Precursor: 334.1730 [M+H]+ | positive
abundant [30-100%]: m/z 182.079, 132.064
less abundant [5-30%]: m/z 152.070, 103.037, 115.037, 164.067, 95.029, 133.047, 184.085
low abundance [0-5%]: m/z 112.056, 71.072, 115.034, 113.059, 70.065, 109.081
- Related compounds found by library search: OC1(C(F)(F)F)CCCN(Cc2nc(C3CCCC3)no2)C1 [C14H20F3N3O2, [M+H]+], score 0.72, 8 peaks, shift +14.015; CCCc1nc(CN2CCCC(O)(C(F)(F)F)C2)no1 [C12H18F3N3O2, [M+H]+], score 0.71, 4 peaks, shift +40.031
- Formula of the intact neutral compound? C15H22F3N3O2
- Which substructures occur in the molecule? alcohol; tertiary amine; piperidine; pyrazole; trifluoromethyl
- Structure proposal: Cn1cc(C2OCCC2CN2CCC(O)(C(F)(F)F)CC2)cn1
- Instrument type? Bruker timsTOF Pro 2
- CE: 60 eV
- CCS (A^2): 166.1
